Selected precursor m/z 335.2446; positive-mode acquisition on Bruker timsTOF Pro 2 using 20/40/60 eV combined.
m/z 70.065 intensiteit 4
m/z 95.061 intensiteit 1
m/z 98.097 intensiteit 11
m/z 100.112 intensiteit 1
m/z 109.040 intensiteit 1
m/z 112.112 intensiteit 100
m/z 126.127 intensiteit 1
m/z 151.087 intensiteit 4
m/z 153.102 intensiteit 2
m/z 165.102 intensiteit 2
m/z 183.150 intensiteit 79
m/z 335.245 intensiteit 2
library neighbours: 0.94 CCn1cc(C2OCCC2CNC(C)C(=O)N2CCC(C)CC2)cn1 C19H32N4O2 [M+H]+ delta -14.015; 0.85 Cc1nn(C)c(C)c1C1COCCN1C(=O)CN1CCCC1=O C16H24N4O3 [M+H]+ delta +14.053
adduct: [M+H]+
candidate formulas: C18H30N4O2 (+1.3 ppm), C16H35N2O3P (-3.6 ppm), C17H35ClN2O2 (-4.1 ppm), C17H34O6 (+5.3 ppm), C15H34N4O2S (-8.7 ppm); 14 CHNOPSFCl formulas within 10 ppm
formula: C18H30N4O2
fragments: 183.150 C10H19N2O+; 151.087 C8H11N2O+; 112.112 C7H14N+; 98.097 C6H12N+; 70.065 C4H8N+
smiles: CC1CCN(C(=O)C(C)NCC2CCOC2c2cnn(C)c2)CC1
